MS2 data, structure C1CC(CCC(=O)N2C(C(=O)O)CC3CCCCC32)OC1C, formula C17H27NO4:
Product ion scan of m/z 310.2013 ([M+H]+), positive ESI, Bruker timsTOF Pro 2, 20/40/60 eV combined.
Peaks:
79.0547 10% | 81.0702 33% | 95.0859 26% | 123.0808 22% | 124.1124 39% | 141.0915 26% | 170.1181 54% | 310.2022 100%
Ion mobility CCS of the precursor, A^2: 173.3
